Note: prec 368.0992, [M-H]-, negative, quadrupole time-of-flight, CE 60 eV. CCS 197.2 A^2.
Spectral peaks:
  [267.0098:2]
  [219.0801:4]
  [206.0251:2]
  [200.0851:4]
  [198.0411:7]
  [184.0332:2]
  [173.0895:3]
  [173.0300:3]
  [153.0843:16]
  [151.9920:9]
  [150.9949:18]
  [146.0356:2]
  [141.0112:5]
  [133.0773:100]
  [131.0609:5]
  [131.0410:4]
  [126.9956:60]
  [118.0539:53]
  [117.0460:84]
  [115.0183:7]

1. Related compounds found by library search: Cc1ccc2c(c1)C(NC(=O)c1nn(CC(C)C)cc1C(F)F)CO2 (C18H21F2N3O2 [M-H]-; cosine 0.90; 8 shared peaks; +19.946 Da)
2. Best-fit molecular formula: C17H18ClF2N3O2
3. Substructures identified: amide; benzene ring; pyrazole; aryl chloride
4. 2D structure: CC(C)Cn1cc(C(F)F)c(C(=O)NC2COc3c(Cl)cccc32)n1
5. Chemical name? N-(7-chloro-2,3-dihydro-1-benzofuran-3-yl)-4-(difluoromethyl)-1-(2-methylpropyl)-1H-pyrazole-3-carboxamide
